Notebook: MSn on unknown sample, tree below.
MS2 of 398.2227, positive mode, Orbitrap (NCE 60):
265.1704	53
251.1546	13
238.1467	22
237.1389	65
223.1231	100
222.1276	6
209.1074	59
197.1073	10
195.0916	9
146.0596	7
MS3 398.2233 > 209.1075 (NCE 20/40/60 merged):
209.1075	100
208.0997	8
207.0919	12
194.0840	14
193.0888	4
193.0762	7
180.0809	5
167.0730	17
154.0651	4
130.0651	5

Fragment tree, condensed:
C26H28N3O+ -(C12H15NO)-> C14H13N2+
Adduct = [M+H]+
Formula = C26H27N3O
Smiles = CC1(C)CCN(CCOc2ccc3[nH]ccc3c2)c2ccc(-c3cccnc3)cc21
Name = STAT5-IN-2
